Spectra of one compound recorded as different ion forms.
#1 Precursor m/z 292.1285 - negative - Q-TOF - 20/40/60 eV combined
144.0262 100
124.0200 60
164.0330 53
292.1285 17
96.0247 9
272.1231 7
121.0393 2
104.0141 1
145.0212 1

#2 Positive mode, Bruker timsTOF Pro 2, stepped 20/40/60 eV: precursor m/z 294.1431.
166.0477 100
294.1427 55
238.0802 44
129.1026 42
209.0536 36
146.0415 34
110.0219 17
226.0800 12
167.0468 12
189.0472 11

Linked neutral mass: 293.1358 from 292.1285 as [M-H]-, 293.1358 from 294.1431 as [M+H]+
- What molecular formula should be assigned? C12H18F3N3O2
- Assign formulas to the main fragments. from the [M-H]- precursor, 272.1231 C12H16F2N3O2-; 164.0330 C6H5F3NO-; 144.0262 C6H4F2NO-; 124.0200 C6H3FNO-
- Enter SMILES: CC(C)=CCNC(=O)NC1CC(=O)N(CC(F)(F)F)C1
